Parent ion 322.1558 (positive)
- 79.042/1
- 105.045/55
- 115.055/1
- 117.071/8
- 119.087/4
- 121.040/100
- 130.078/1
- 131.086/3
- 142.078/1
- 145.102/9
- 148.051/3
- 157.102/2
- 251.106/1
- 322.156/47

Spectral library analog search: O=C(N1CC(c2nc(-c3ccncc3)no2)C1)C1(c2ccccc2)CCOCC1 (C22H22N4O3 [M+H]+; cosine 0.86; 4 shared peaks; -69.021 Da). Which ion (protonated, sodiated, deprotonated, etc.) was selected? [M+H]+. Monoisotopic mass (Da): 321.1477. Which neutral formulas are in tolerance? C19H19N3O2 (+2.5 ppm), C9H17F2N9O2 (+3.7 ppm), C12H24FN5S2 (+8.7 ppm), C14H17F2N7 (-8.8 ppm); 33 CHNOPSFCl formulas within 10 ppm. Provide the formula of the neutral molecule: C19H19N3O2. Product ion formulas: 145.102 C11H13+, 121.040 C6H5N2O+, 105.045 C6H5N2+. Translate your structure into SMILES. Cc1ccc(C2(c3nc(-c4ccncc4)no3)CCOCC2)cc1. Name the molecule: 4-{5-[4-(4-methylphenyl)oxan-4-yl]-1,2,4-oxadiazol-3-yl}pyridine. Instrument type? Bruker timsTOF Pro 2. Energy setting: 40 eV. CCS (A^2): 187.4.
